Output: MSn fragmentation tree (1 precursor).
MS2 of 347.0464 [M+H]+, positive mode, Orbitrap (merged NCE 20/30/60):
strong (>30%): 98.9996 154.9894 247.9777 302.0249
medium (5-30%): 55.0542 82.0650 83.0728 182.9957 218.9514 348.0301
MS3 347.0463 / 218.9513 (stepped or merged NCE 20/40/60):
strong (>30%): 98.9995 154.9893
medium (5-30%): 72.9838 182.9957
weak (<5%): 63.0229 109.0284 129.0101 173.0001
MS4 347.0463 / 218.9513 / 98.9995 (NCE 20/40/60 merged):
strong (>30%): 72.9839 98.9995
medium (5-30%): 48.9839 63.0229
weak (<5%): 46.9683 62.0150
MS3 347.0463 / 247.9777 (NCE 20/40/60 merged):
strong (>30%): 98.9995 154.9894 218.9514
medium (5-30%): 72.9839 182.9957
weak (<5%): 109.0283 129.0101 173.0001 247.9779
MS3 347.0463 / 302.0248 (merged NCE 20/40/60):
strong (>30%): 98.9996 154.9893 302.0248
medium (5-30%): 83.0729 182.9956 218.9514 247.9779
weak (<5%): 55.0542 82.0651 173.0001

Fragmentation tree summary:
C13H16ClN2O5S+, minus C6H12N2O gives C7H4ClO4S+
C13H16ClN2O5S+, minus C5H9NO gives C8H7ClNO4S+
C13H16ClN2O5S+, minus CH3NO gives C12H13ClNO4S+
FORMULA: C13H15ClN2O5S
SMILES: NC(=O)C1CCCN(S(=O)(=O)c2ccc(C(=O)O)cc2Cl)C1
